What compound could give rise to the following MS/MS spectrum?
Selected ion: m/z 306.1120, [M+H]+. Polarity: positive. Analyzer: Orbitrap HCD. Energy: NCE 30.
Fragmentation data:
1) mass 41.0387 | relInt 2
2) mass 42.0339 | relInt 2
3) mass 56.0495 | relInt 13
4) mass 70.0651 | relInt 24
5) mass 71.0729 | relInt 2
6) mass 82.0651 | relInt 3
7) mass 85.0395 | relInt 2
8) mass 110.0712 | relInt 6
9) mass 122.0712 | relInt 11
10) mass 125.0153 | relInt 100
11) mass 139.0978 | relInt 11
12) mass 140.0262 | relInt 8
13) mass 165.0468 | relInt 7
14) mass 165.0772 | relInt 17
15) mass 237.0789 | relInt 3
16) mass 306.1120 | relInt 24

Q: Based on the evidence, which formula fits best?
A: C14H16ClN5O
Q: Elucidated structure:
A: O=C(NCc1ccc(Cl)cc1)N1CC(Cn2ccnn2)C1
